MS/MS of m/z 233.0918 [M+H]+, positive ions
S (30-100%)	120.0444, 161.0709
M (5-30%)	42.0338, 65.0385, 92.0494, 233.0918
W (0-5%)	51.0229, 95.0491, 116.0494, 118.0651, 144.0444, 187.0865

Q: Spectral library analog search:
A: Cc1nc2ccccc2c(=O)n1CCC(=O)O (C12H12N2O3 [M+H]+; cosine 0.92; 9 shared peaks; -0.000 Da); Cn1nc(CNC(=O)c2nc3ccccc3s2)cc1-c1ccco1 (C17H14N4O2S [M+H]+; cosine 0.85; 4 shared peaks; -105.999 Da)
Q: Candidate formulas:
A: C10H14F2N2S (-0.2 ppm), C12H12N2O3 (-1.2 ppm), C9H16ClF3O (+1.5 ppm), C6H13N6O2P (+3.3 ppm), C7H12F4N2O2 (+4.5 ppm); 7 CHNOPSFCl formulas within 5 ppm
Q: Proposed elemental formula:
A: C12H12N2O3
Q: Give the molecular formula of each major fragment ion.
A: 187.0865 C11H11N2O+, 161.0709 C9H9N2O+
Q: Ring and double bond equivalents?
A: 8
Q: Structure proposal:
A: c1cccc2c(=O)n(C(C)C(=O)O)c(C)nc12
Q: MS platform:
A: Orbitrap ID-X, MSn scans merged into one pseudo-MS2
Q: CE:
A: merged NCE 20/30/40/60
